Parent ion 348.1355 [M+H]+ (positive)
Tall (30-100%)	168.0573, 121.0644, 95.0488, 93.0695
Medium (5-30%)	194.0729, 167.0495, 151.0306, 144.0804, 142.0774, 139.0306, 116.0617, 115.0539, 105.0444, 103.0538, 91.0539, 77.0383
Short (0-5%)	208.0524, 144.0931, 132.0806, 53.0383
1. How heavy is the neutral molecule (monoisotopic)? 347.1288
2. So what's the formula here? C19H22ClNO3
3. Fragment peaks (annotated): 168.0573 C9H11ClN+, 151.0306 C9H8Cl+, 139.0306 C8H8Cl+, 121.0644 C8H9O+, 103.0538 C8H7+, 95.0488 C6H7O+, 93.0695 C7H9+, 91.0539 C7H7+
4. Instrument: Orbitrap ID-X
5. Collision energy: NCE 60
